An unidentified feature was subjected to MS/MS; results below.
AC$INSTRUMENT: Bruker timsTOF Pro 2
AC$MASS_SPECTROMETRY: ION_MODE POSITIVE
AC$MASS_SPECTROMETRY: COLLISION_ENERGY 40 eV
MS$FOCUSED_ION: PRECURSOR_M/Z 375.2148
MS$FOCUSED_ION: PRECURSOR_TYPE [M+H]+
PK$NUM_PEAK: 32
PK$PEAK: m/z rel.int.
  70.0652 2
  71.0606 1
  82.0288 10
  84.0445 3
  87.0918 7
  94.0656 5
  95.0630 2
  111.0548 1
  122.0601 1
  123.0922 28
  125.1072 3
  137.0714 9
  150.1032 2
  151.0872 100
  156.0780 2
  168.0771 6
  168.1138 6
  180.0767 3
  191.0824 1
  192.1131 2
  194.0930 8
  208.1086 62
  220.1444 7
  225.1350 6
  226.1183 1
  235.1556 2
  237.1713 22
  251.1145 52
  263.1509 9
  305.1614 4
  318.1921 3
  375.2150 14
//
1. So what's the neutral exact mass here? 374.2066
2. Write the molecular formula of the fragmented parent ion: C18H27N6O3+
3. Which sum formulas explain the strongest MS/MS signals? 251.1145 C11H15N4O3+, 237.1713 C12H21N4O+, 208.1086 C10H14N3O2+, 151.0872 C8H11N2O+, 123.0922 C7H11N2+
4. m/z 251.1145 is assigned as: C11H15N4O3+
5. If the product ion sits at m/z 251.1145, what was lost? C7H12N2
6. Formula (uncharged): C18H26N6O3
7. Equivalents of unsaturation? 9
8. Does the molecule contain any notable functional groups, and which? amide, aniline nitrogen, pyrrolidine, pyrazole, pyrimidine
9. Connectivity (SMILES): C(C)c1cc(CC(=O)NC2CCN(c3cc(=O)n(C)c(=O)n3C)C2)n(C)n1
